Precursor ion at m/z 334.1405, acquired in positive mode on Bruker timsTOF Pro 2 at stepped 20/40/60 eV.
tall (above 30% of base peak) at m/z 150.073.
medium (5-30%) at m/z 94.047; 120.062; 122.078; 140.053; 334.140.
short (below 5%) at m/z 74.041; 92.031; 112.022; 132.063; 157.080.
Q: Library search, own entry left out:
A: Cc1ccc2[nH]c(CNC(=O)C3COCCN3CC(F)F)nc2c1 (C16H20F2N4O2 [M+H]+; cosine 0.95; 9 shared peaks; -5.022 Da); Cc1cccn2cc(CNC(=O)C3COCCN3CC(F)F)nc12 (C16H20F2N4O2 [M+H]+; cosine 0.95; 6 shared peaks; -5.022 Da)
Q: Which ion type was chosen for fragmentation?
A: [M+H]+
Q: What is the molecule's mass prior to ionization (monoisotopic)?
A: 333.1323
Q: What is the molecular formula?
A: C14H21F2N3O2S
Q: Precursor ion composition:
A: C14H22F2N3O2S+
Q: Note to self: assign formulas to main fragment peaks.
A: 150.073 C6H10F2NO+, 140.053 C7H10NS+, 122.078 C5H10F2N+, 120.062 C5H8F2N+, 94.047 C3H6F2N+
Q: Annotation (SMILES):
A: CCC(NC(=O)C1COCCN1CC(F)F)c1nc(C)cs1
